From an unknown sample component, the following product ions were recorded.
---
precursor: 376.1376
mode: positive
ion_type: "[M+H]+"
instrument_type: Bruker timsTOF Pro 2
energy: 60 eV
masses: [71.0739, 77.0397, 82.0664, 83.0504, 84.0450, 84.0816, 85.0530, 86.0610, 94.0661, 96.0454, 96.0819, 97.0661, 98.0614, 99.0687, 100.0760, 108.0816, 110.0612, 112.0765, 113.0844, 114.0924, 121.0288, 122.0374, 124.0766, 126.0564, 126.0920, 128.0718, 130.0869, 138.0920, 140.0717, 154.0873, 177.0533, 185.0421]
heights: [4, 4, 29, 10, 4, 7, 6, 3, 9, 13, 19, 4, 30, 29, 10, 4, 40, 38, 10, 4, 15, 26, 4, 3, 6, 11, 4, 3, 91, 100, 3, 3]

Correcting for [M+H]+, the parent compound comes out at 376.1376 - 1.0073 = 375.1303 Da.
Formula: C17H20F3NO5, +2.6 ppm, RDBE 7 (one of 95 candidates at 10 ppm).
Proposed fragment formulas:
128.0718 C6H10NO2+, loss of C11H11F3O3
121.0288 C7H5O2+, loss of C10H16F3NO3
113.0844 C6H11NO+, loss of C11H10F3O4
112.0765 C6H10NO+, loss of C11H11F3O4
99.0687 C5H9NO+, loss of C12H12F3O4
98.0614 C5H8NO+, loss of C12H13F3O4
96.0819 C6H10N+, loss of C11H11F3O5
83.0504 C5H7O+, loss of C12H14F3NO4
82.0664 C5H8N+, loss of C12H13F3O5
Pieces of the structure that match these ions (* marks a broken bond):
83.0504 *CC1(*)CCOC1
Answer: C17H20F3NO5, O=C(COc1ccccc1OCC(F)(F)F)N1CCOCC12CCOC2
